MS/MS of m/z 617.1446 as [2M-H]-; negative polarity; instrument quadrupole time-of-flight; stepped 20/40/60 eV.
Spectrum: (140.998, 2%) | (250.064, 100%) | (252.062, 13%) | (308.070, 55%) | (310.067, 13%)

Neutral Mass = 309.0768
Formula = C15H16ClNO4
Fragments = 308.070 C15H15ClNO4-, 250.064 C13H13ClNO2-
Smiles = O=C(O)COc1ccc(NC(=O)CC2C=CCC2)cc1Cl
Name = 2-{2-chloro-4-[2-(cyclopent-2-en-1-yl)acetamido]phenoxy}acetic acid
